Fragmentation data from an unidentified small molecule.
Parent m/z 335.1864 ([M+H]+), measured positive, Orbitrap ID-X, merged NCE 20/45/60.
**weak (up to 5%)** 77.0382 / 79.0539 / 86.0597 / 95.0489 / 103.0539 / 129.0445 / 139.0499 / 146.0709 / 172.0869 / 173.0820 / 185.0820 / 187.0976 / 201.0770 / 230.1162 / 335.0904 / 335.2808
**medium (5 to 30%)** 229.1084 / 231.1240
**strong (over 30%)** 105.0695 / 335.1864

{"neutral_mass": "334.1794", "precursor_ion": "C20H23N4O+", "formula": "C20H22N4O", "rdbe": "12", "groups": "aniline nitrogen, benzene ring, morpholine", "name": "N-[(4-METHYLPHENYL)METHYL]-4-(MORPHOLIN-4-YL)PHTHALAZIN-1-AMINE", "smiles": "Cc1ccc(CNc2nnc(N3CCOCC3)c3ccccc23)cc1"}
